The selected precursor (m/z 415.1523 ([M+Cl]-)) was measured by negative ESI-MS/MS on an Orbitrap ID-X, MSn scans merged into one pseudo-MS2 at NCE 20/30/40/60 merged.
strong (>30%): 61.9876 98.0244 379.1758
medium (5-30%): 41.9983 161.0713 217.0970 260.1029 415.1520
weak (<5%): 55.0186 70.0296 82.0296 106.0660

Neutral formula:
C21H24N4O3
Annotated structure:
c1ccccc1CN1CC(C(=O)NCCC(=O)NCc2cccnc2)CC1=O
